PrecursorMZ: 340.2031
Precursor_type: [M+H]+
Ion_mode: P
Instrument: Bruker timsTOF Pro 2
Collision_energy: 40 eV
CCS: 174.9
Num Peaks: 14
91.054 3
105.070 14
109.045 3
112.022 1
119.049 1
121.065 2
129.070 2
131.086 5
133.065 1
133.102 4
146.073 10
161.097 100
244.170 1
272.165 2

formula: C20H25N3O2
smiles: COc1cc(C2(C(=O)N3CCCC(n4ccnc4)C3)CC2)ccc1C
